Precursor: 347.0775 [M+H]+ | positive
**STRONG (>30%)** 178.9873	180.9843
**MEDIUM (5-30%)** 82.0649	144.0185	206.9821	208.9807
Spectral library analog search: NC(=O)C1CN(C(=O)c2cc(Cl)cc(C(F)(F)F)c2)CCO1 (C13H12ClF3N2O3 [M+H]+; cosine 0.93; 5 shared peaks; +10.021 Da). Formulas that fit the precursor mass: C15H14ClF3N2O2 (+1.8 ppm), C11H7FN10O3 (+4.5 ppm), C10H15ClN8O2S (-7.2 ppm), C11H23O6PS2 (+8.3 ppm), C10H19FN2O6S2 (+9.7 ppm); 115 CHNOPSFCl formulas within 10 ppm. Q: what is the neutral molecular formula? C15H14ClF3N2O2. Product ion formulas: 206.9821 C8H3ClF3O+; 178.9873 C7H3ClF3+; 144.0185 C7H3F3+; 82.0649 C5H8N+. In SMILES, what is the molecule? Cc1noc(C)c1CCNC(=O)c1ccc(Cl)c(C(F)(F)F)c1. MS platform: Bruker timsTOF Pro 2. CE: 60 eV. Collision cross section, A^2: 176.3.
